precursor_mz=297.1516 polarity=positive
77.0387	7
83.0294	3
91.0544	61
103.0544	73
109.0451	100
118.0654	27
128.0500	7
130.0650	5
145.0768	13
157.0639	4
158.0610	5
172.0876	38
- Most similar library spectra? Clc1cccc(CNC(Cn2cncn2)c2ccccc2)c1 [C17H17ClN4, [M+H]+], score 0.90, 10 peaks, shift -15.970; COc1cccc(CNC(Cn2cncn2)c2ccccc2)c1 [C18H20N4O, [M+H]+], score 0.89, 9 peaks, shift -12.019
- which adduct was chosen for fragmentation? [M+H]+
- Assigned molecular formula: C17H17FN4
- Assigned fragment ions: 172.0876 C10H10N3+; 130.0650 C9H8N+; 128.0500 C9H6N+; 118.0654 C8H8N+; 109.0451 C7H6F+; 103.0544 C8H7+; 91.0544 C7H7+; 77.0387 C6H5+
- functional_groups: secondary amine, benzene ring, aryl fluoride
- Structure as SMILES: Fc1ccccc1CNC(Cn1cncn1)c1ccccc1
- Instrument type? Bruker timsTOF Pro 2
- Energy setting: 40 eV
- Collision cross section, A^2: 165.8
